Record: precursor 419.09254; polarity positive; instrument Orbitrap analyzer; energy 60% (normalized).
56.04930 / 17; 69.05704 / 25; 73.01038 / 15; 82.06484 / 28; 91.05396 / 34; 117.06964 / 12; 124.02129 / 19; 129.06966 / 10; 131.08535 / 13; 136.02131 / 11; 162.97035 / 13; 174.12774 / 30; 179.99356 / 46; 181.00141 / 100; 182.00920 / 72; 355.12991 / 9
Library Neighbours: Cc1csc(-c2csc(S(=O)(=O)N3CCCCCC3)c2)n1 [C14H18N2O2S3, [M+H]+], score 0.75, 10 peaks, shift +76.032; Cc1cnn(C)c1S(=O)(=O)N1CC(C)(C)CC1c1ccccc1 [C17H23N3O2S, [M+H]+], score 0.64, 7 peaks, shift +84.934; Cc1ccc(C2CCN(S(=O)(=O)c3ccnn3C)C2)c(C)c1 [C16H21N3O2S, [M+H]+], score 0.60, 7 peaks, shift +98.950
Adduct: [M+H]+
Formula: C20H22N2O2S3
Groups: sulfonamide, benzene ring, piperidine, thiophene, thiazole
Name: 4-BENZYL-1-{[4-(4-METHYL-1,3-THIAZOL-2-YL)THIOPHEN-2-YL]SULFONYL}PIPERIDINE
Smiles: c1cccc(CC2CCN(S(=O)(=O)c3cc(-c4nc(C)cs4)cs3)CC2)c1
